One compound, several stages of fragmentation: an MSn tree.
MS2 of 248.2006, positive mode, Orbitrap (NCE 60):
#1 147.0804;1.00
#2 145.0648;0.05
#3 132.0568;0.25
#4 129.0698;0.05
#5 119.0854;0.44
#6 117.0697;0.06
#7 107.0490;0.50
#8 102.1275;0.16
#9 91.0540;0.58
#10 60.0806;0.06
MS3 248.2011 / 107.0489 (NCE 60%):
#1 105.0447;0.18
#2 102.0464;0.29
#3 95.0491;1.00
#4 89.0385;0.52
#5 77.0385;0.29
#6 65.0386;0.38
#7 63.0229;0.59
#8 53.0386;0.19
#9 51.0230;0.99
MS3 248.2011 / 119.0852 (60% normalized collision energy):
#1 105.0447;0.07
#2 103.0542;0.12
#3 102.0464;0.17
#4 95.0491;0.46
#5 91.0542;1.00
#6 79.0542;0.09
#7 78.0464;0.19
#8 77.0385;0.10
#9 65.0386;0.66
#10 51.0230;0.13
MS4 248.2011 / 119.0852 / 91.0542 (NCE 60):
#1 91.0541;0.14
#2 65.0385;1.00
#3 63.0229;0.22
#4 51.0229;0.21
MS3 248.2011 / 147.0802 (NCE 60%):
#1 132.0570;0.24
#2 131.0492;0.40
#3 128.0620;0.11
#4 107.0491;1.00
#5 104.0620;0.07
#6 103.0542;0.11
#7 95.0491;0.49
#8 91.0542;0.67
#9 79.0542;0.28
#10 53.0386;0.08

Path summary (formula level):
C16H26NO+, minus C9H19N gives C7H7O+
C16H26NO+, minus C7H15NO gives C9H11+, minus C2H4 gives C7H7+
C16H26NO+, minus C6H15N gives C10H11O+
Adduct: [M+H]+
Formula: C16H25NO
Class: Benzenoids / Tetralins
Name: 8-OH-Dpat
Smiles: CCCN(CCC)C1CCc2cccc(O)c2C1
